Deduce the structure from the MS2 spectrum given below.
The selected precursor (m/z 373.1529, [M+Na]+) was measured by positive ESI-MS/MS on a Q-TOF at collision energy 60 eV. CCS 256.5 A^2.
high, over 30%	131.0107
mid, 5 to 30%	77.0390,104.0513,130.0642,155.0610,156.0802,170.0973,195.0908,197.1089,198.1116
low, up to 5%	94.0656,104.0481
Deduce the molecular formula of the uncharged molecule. C21H22N2O3
In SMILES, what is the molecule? OCCOc1ccccc1OCc1nn(-c2ccccc2)c2c1CCC2
